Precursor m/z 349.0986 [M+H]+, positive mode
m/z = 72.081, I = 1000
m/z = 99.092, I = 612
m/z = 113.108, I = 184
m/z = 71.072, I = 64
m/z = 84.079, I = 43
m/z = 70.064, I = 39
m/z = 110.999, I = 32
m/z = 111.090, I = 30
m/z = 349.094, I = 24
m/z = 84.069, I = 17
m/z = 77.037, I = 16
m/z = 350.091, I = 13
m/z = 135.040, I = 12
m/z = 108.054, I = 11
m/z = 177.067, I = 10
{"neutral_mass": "348.0911", "candidate_formulas": "C14H21ClN2O4S (+0.8 ppm), C11H16N4O9 (-1.2 ppm), C9H15F3N4O7 (+5.9 ppm), C16H19ClF2O4 (-7.7 ppm); 110 CHNOPSFCl formulas within 10 ppm", "formula": "C14H21ClN2O4S", "precursor_ion": "C14H22ClN2O4S+", "fragments": "113.108 C6H13N2+; 99.092 C5H11N2+; 72.081 C4H10N+", "name": "1-(4-chloro-2,5-dimethoxybenzenesulfonyl)-4-ethylpiperazine", "smiles": "CCN1CCN(S(=O)(=O)c2cc(OC)c(Cl)cc2OC)CC1", "instrument": "Bruker timsTOF Pro 2", "collision_energy": "40 eV", "ccs": "178.7"}
